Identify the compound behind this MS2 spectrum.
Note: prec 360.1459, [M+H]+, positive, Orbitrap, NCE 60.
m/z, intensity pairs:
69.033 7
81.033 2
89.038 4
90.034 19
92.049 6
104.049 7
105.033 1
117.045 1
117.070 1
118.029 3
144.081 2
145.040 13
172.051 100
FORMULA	C20H17N5O2
SMILES	n1(-c2ccccc2C(=O)NCCc2coc(-c3ccccc3)n2)cncn1
